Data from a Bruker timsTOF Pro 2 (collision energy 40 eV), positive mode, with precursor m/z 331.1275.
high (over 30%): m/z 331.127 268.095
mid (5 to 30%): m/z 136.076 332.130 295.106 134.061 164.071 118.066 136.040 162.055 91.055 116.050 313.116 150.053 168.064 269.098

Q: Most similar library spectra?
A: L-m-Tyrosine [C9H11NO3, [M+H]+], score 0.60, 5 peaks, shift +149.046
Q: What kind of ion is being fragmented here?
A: [M+H]+
Q: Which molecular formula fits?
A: C15H17F3N2O3
Q: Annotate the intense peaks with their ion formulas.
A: 295.106 C15H14F3N2O+, 136.076 C8H10NO+, 134.061 C8H8NO+
Q: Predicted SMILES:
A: O=C(c1cc(C2CC2)[nH]c(=O)c1)N1CCC(O)(C(F)(F)F)CC1
